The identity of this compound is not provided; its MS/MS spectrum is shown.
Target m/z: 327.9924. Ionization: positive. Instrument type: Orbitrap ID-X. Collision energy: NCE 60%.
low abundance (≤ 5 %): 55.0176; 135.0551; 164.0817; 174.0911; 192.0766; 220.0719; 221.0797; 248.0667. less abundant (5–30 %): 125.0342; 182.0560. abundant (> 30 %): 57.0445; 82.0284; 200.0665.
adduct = [M+H]+
formula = C11H10BrN3O4
rdbe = 8
smiles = Cn1c(NC(=O)c2ccc(Br)o2)cc(=O)n(C)c1=O
